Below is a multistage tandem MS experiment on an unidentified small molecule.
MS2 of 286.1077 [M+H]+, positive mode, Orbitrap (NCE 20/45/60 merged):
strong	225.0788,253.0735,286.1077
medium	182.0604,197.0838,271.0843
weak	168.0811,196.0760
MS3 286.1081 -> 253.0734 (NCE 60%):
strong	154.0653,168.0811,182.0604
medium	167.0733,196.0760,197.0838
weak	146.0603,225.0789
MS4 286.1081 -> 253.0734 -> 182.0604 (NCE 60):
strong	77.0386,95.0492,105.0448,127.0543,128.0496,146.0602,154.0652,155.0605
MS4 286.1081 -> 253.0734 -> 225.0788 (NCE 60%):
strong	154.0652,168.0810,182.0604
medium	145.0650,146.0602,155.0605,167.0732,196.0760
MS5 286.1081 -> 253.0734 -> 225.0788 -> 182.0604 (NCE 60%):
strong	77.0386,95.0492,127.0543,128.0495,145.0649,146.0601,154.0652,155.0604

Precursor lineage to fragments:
C16H16NO4+ -(CH5O)-> C15H11NO3+ -(CO)-> C14H11NO2+ -(C2H3O)-> C12H8NO+
Molecular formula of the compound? C16H15NO4. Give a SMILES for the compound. COc1cc2c(c(OC)c1O)c(=O)c1ccccc1n2C.
